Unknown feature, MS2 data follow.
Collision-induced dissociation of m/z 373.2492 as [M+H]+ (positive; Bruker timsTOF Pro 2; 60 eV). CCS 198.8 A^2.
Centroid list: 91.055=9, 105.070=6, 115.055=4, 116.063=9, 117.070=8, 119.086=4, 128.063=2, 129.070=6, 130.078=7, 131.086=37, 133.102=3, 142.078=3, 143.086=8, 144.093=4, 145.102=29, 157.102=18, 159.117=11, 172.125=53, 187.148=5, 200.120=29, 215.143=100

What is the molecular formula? C22H32N2O3
Report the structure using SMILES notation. CC(=O)NCC1CN(C(=O)c2ccc3c(c2)C(C)(C)CCC3(C)C)CCO1
